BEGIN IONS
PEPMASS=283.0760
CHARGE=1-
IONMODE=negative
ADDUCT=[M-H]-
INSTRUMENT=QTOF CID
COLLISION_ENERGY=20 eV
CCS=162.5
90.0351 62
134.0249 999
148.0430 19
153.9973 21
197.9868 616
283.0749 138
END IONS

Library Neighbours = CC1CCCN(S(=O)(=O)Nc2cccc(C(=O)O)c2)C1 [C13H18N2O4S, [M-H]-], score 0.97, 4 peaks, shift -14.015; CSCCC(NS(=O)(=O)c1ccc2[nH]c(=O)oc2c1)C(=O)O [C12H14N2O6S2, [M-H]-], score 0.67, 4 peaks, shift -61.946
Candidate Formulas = C12H16N2O4S (+0.7 ppm), C12H22ClFS2 (-1.0 ppm), C20H12O2 (-1.6 ppm), C10H19ClFN2O2P (-8.4 ppm); 44 CHNOPSFCl formulas within 10 ppm
Formula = C12H16N2O4S
Name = 3-[(piperidine-1-sulfonyl)amino]benzoic acid
Smiles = O=C(O)c1cccc(NS(=O)(=O)N2CCCCC2)c1
